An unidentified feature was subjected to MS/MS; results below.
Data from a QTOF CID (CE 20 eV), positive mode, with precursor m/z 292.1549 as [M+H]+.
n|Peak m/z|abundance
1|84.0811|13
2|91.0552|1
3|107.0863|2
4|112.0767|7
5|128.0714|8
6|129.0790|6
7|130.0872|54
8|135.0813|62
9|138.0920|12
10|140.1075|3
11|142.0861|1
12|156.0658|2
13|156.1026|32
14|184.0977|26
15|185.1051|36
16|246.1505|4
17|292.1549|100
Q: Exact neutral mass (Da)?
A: 291.1471
Q: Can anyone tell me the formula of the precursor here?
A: C16H22NO4+
Q: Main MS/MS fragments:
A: 185.1051 C9H15NO3+; 184.0977 C9H14NO3+; 156.1026 C8H14NO2+; 135.0813 C9H11O+; 130.0872 C6H12NO2+
Q: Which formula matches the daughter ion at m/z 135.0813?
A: C9H11O+
Q: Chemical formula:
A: C16H21NO4
Q: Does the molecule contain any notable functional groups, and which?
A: carboxylic acid; amide; benzene ring; pyrrolidine
Q: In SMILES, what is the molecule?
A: Cc1cccc(OC(C)C(=O)N2CCC(C)(C(=O)O)C2)c1
Q: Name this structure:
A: 3-methyl-1-[2-(3-methylphenoxy)propanoyl]pyrrolidine-3-carboxylic acid
